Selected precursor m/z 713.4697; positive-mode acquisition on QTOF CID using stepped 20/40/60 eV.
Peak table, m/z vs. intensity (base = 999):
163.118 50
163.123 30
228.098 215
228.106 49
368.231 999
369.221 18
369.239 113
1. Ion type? [2M+Na]+
2. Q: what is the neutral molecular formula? C20H31N3O2
3. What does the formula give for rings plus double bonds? 7
4. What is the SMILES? CC(C)OCc1cccc(CNC(=O)N2CCC3CCC(C2)N3C)c1
